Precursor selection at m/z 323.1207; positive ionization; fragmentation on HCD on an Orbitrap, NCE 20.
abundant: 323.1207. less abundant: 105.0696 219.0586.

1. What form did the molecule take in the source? [M+H]+
2. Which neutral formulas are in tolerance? C9H22ClF2N4O2P (-0.8 ppm), C19H18N2OS (-1.7 ppm), C10H18N4O8 (+3.0 ppm); 28 CHNOPSFCl formulas within 5 ppm
3. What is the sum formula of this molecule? C19H18N2OS
4. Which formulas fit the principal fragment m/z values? 219.0586 C11H11N2OS+; 105.0696 C8H9+
5. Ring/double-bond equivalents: 12
6. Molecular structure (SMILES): COc1ccc(-c2ccc(SCc3ccccc3C)nn2)cc1
